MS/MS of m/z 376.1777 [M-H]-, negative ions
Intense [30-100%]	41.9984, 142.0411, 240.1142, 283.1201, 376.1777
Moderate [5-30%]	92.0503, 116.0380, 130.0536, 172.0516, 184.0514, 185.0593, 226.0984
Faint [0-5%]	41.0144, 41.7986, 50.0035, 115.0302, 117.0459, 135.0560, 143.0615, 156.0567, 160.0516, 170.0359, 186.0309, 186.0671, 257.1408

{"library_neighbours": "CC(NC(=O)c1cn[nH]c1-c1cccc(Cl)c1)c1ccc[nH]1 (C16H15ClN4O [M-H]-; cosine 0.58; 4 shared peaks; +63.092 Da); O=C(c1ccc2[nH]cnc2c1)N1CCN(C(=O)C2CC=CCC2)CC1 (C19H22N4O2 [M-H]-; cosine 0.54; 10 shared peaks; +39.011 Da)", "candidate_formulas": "C21H23N5O2 (-0.5 ppm), C16H24ClN9 (+1.7 ppm), C16H23F4N5O (+2.9 ppm), C16H26F3N5S (-3.0 ppm), C14H29F2NO8 (-3.0 ppm); 30 CHNOPSFCl formulas within 5 ppm", "formula": "C21H23N5O2", "fragments": "240.1142 C14H14N3O-; 226.0984 C13H12N3O-; 142.0411 C8H4N3-; 116.0380 C7H4N2-; 41.9984 CNO-", "groups": "amide; benzene ring; piperidine; imidazole", "smiles": "O=C(c1ccc2nc[nH]c2c1)N1CCC(Cn2nc3c(cc2=O)CCC3)CC1", "instrument": "Orbitrap ID-X, MSn scans merged into one pseudo-MS2", "collision_energy": "NCE 20/40/60 merged"}
